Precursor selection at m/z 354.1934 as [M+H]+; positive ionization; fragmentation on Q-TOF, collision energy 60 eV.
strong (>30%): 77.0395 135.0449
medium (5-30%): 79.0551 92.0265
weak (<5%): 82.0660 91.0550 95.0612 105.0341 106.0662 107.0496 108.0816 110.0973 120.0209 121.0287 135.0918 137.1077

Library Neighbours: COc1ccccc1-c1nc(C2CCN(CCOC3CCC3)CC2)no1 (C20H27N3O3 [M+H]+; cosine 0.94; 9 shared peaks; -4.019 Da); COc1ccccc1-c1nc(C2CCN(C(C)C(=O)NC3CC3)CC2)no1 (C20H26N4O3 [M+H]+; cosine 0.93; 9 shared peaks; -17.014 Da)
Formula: C19H23N5O2
Fragments: 108.0816 C7H10N+, 105.0341 C7H5O+, 95.0612 C5H7N2+, 79.0551 C6H7+, 77.0395 C6H5+
Smiles: COc1ccccc1-c1nc(C2CCN(CCn3cccn3)CC2)no1
